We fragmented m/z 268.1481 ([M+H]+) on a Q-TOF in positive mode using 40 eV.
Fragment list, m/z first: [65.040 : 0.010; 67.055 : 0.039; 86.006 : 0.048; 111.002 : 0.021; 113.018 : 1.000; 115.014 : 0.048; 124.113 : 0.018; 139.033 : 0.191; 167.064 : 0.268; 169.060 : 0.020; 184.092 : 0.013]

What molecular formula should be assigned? C13H21N3OS. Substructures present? alcohol; secondary amine; aniline nitrogen; piperidine; thiazole. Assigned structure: OCC1(CNC2CCN(c3nccs3)CC2)CC1.
